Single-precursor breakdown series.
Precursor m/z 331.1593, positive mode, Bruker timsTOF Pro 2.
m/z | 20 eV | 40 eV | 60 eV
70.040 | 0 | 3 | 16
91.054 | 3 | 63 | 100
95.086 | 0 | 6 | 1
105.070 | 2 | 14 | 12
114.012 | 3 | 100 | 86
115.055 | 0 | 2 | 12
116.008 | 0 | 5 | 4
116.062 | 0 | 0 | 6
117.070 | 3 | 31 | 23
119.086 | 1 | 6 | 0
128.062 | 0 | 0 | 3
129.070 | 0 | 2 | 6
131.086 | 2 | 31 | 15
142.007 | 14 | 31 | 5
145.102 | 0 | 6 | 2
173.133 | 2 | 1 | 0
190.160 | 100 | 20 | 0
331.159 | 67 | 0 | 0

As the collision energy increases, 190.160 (C13H20N+) gives way to 91.054 (C7H7+) as the dominant ion.
Adduct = [M+H]+
Formula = C17H22N4OS
Smiles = CCC(c1ccccc1)C1CCCN1C(=O)CSc1nnc[nH]1
Name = 1-[2-(1-phenylpropyl)pyrrolidin-1-yl]-2-(4H-1,2,4-triazol-3-ylsulfanyl)ethan-1-one
